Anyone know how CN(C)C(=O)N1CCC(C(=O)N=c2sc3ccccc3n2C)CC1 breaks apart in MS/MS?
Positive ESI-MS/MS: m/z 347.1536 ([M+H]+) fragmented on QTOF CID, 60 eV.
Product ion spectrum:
s (>30%)	191.0281 [C9H7N2OS+]
m (5-30%)	136.0223, 149.0300, 176.0044 [C8H4N2OS+]
w (<5%)	72.0452 [C3H6NO+], 163.0335 [C8H7N2S+], 164.0171, 165.0487 [C8H9N2S+]
